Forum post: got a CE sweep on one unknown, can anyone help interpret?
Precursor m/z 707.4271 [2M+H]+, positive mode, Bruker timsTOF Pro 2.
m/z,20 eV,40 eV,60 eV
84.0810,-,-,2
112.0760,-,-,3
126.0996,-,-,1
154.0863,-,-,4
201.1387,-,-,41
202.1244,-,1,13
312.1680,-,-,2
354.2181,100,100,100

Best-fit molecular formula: C21H27N3O2. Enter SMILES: CC(=O)N1CCCC(C(=O)Nc2c(C(C)C)c(C)nc3ccccc23)C1.
